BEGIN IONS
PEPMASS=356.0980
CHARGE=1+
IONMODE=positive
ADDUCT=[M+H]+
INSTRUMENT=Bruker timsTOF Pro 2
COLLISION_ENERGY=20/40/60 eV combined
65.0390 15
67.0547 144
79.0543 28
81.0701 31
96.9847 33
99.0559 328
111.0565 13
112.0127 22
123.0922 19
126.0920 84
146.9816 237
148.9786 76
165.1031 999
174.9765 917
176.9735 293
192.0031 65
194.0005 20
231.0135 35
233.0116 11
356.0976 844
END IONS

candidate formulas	C16H16ClF2N3O2 (+2.3 ppm), C18H23Cl2NS (-5.9 ppm), C13H16F3NO7 (+8.0 ppm); 101 CHNOPSFCl formulas within 10 ppm
formula	C16H16ClF2N3O2
fragments	174.9765 C7H2ClF2O+; 146.9816 C6H2ClF2+; 99.0559 C4H7N2O+
smiles	Cc1nnc(CC2CCC(NC(=O)c3ccc(F)c(Cl)c3F)C2)o1
